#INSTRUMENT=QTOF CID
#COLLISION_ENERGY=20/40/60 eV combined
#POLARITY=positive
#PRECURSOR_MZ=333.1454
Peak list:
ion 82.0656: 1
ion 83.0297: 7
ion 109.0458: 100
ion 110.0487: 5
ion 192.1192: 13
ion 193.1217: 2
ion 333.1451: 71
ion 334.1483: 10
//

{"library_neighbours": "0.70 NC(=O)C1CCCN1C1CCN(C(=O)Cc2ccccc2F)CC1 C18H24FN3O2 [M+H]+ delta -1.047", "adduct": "[M+H]+", "candidate_formulas": "C23H18F2 (+1.4 ppm), C15H22F2N2O2S (+3.4 ppm), C15H17FN6O2 (-4.8 ppm), C11H21N6O4P (+5.8 ppm), C17H21ClN4O (-6.8 ppm); 58 CHNOPSFCl formulas within 10 ppm", "formula": "C15H22F2N2O2S", "precursor_ion": "C15H23F2N2O2S+", "smiles": "O=S(=O)(CCCF)NC1CCN(Cc2ccc(F)cc2)CC1"}
